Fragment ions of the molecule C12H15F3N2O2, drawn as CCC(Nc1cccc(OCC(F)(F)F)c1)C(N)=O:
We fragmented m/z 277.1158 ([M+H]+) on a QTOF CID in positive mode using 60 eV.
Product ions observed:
MZ = [77.0390, 79.0420, 79.0546, 80.0499, 91.0545, 93.0576, 94.0652, 104.0634, 105.0577, 106.0655, 107.0499, 117.0576, 118.0659, 120.0812, 132.0814, 133.0521, 134.0605, 148.0757, 149.0831, 216.0633]
relInt = [18, 7, 30, 11, 6, 10, 16, 5, 5, 100, 5, 11, 10, 46, 4, 10, 31, 5, 8, 17]
